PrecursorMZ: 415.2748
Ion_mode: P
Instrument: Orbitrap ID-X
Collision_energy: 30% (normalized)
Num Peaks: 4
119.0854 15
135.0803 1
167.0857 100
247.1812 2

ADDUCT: [M+H]+
FORMULA: C28H34N2O
CLASS: Benzenoids > Benzene and substituted derivatives > Diphenylmethanes
SMILES: c1ccc(CCCN2CCN(CCOC(c3ccccc3)c3ccccc3)CC2)cc1
